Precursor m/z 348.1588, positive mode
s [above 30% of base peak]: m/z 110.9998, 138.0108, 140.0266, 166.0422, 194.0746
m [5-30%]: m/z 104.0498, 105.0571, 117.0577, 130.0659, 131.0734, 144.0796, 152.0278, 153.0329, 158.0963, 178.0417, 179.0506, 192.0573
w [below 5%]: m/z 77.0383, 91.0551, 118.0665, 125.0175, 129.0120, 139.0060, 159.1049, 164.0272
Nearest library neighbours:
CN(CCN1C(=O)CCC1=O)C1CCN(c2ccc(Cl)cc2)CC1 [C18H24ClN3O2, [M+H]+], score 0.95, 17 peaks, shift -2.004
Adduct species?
[M+H]+
Elemental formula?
C17H22ClN5O
Substructures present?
amide, aniline nitrogen, benzene ring, piperidine, aryl chloride
Candidate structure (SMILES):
CN(C(=O)CCn1cncn1)C1CCN(c2ccc(Cl)cc2)CC1
Instrument:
Bruker timsTOF Pro 2
CE:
60 eV
CCS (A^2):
179.1
